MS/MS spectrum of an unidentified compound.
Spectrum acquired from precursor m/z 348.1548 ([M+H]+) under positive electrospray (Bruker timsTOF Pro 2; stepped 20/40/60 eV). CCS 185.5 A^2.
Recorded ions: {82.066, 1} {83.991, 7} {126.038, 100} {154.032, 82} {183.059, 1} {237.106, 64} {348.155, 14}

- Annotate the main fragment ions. 237.106 C12H17N2OS+; 154.032 C7H8NOS+; 126.038 C6H8NS+; 83.991 C3H2NS+
- Annotate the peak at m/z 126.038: C6H8NS+
- What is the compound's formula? C18H22FN3OS
- Functional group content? amide; aniline nitrogen; benzene ring; piperidine; thiazole; aryl fluoride
- Resolved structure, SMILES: CCCc1ncc(C(=O)N2CCC(Nc3ccc(F)cc3)CC2)s1
